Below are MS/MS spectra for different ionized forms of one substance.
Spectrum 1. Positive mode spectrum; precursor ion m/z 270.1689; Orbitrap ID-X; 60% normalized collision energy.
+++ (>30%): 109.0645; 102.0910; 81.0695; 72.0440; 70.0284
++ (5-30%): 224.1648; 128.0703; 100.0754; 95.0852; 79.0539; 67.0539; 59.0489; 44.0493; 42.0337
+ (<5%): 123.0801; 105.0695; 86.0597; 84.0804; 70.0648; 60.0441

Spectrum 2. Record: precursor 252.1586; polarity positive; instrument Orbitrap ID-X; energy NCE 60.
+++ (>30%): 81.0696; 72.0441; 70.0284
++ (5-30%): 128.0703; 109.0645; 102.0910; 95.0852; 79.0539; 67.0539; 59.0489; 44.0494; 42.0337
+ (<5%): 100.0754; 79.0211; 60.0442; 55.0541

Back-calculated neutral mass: 269.1616 from 270.1689 as [M+H]+, 269.1619 from 252.1586 as [M+H-H2O]+.
Question: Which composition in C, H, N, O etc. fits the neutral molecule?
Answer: C14H23NO4
Question: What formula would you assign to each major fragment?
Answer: from the [M+H-H2O]+ precursor, 109.0645 C7H9O+, 102.0910 C5H12NO+, 81.0696 C6H9+, 72.0441 C3H6NO+, 70.0284 C3H4NO+
Question: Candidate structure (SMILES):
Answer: CC1COCCN1C(=O)CC1(CC(=O)O)CCCC1
